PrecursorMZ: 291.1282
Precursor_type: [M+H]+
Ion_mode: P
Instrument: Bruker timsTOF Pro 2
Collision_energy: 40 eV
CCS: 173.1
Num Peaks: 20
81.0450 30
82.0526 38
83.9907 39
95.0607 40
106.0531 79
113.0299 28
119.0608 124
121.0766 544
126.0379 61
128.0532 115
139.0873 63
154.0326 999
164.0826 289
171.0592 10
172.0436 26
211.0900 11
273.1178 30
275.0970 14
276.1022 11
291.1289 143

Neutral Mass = 290.1201
Precursor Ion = C14H19N4OS+
Fragments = 164.0826 C8H10N3O+; 154.0326 C7H8NOS+; 128.0532 C6H10NS+; 126.0379 C6H8NS+; 121.0766 C7H9N2+; 119.0608 C7H7N2+; 106.0531 C6H6N2+; 95.0607 C5H7N2+
Formula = C14H18N4OS
Rdbe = 8
Groups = amide; imidazole; thiazole
Smiles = CC(C)c1nc(C(=O)NC2CCc3nccn3C2)cs1
Name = N-{5H,6H,7H,8H-imidazo[1,2-a]pyridin-6-yl}-2-(propan-2-yl)-1,3-thiazole-4-carboxamide
